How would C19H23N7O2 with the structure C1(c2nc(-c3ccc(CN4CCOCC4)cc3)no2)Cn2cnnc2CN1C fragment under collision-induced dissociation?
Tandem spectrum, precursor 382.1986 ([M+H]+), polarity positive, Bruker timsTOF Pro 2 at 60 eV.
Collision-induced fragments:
  {68.0496, 34}
  {82.0652, 37}
  {96.0556, 25}
  {109.0763, 89}
  {116.0496, 34}
  {131.0608, 47}
  {132.0447, 21}
  {137.0826, 100}
CCS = 202.8
